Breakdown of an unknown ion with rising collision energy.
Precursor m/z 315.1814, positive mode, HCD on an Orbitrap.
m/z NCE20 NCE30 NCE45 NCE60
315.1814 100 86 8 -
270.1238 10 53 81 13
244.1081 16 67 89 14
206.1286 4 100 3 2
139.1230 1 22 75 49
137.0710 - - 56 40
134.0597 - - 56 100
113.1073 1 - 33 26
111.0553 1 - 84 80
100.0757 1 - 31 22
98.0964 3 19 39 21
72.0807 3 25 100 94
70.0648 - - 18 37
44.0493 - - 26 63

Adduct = [M+H]+
Formula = C17H22N4O2
Smiles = CCN1CCN(c2cc(=O)n(-c3cccc(C)c3)c(=O)[nH]2)CC1
